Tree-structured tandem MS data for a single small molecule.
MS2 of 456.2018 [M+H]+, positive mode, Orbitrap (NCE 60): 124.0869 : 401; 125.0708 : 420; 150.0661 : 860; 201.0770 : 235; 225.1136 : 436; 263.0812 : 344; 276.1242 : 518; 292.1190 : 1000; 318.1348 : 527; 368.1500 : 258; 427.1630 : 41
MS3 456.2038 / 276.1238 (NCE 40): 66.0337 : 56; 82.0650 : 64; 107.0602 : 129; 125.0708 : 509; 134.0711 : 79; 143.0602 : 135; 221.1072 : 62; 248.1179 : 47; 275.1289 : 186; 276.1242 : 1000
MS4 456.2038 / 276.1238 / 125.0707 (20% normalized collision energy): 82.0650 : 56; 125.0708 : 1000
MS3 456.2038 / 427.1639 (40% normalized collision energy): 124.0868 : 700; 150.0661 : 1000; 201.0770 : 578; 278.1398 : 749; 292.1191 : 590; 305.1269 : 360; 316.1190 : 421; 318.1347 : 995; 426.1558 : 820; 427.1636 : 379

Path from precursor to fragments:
C26H26N5O3+, minus C10H12O3 gives C16H14N5+
C26H26N5O3+, minus C2H5 gives C24H21N5O3+
State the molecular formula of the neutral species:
C26H25N5O3
SMILES:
CCOc1cc(C2CC(=O)Nc3c2c(-c2ccccc2)nn3-c2nc(C)cc(C)n2)ccc1O
